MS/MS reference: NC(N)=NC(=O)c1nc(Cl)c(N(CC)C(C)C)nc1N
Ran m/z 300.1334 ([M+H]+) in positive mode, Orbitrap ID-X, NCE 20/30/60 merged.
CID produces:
# ABUNDANT (over 30%)
300.134 [C11H19ClN7O+], 259.096, 241.085 [C10H14ClN4O+], 129.021
# LESS ABUNDANT (5 to 30%)
217.049, 199.038 [C7H8ClN4O+], 189.054, 100.990
